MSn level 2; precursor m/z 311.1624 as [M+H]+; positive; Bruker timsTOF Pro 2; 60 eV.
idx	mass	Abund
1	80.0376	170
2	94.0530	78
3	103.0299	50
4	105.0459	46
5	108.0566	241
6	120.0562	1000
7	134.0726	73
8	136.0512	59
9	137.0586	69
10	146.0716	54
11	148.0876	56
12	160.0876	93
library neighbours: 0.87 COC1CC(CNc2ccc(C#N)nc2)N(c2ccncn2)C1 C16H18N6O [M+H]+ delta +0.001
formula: C16H18N6O
fragments: 120.0562 C6H6N3+, 108.0566 C5H6N3+, 80.0376 C4H4N2+
groups: methoxy; nitrile; pyridine; pyrrolidine; pyrimidine
smiles: COC1CC(CNc2cccnc2C#N)N(c2ccncn2)C1
